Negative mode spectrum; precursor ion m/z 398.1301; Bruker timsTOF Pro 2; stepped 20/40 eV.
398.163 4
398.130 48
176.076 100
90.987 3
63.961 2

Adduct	[M-H]-
Candidate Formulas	C11H20ClF6N7 (+0.2 ppm), C18H26ClN3O3S (-2.4 ppm), C14H22ClN9OS (+4.3 ppm), C12H21F3N7O3P (-5.5 ppm), C14H19ClFN9O2 (+9.9 ppm); 132 CHNOPSFCl formulas within 10 ppm
Formula	C18H26ClN3O3S
Fragments	176.076 C7H14NO2S-, 90.987 C2H3O2S-
Smiles	CC1(C)CCN(C(=O)NC2CCN(c3ccc(Cl)cc3)C2)CCS1(=O)=O
